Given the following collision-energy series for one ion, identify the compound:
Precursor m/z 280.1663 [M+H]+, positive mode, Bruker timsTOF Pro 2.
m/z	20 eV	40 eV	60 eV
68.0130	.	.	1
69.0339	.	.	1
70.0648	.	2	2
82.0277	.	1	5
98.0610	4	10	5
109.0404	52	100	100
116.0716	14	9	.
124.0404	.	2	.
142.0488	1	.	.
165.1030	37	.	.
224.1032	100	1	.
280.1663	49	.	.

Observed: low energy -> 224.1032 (C10H14N3O3+) base peak; high energy -> 109.0404 (C5H5N2O+) base peak.
Q: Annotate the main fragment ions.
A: 224.1032 C10H14N3O3+, 165.1030 C9H13N2O+, 116.0716 C5H10NO2+, 109.0404 C5H5N2O+
Q: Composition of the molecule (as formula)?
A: C14H21N3O3
Q: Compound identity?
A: 1-(1-tert-butyl-5-methyl-1H-pyrazole-4-carbonyl)pyrrolidine-3-carboxylic acid
Q: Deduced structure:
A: Cc1c(C(=O)N2CCC(C(=O)O)C2)cnn1C(C)(C)C
